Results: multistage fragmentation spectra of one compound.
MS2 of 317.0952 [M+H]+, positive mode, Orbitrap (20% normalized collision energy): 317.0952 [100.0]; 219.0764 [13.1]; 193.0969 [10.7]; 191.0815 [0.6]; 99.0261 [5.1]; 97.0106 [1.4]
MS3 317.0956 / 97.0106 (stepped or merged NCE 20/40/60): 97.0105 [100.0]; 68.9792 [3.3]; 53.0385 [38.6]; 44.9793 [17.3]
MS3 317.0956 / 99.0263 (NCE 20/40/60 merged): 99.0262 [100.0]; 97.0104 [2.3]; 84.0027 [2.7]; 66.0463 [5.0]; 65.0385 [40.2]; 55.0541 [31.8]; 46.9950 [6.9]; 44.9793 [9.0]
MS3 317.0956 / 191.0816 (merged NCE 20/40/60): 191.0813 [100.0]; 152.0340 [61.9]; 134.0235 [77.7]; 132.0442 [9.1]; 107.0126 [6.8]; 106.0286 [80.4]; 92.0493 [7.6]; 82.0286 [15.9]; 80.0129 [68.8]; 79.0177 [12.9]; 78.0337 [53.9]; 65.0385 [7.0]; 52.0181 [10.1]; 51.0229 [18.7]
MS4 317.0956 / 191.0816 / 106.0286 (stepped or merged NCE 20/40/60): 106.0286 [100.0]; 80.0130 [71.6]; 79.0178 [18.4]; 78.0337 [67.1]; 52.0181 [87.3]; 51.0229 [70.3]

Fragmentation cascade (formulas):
C16H17N2O3S+, minus C11H12N2O3 gives C5H5S+
C16H17N2O3S+, minus C11H10N2O3 gives C5H7S+
C16H17N2O3S+, minus C6H6OS gives C10H11N2O2+, minus C4H7NO gives C6H4NO+
Q: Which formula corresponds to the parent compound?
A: C16H16N2O3S
Q: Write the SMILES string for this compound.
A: CN1CCOc2ccc(NC(=O)Cc3cccs3)cc2C1=O
